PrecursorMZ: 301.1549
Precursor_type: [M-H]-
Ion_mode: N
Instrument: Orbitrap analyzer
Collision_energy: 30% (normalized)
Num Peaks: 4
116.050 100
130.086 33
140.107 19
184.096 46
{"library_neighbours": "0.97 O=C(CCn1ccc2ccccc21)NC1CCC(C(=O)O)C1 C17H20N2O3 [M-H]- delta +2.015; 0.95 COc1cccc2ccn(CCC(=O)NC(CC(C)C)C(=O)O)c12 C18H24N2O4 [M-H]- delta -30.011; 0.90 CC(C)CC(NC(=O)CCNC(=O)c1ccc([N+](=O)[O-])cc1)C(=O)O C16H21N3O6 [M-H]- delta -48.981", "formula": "C17H22N2O3", "fragments": "184.096 C9H14NO3-; 140.107 C8H14NO-; 130.086 C6H12NO2-; 116.050 C8H6N-", "smiles": "c1ccc2ccn(CCC(=O)NC(CC(C)C)C(=O)O)c2c1"}
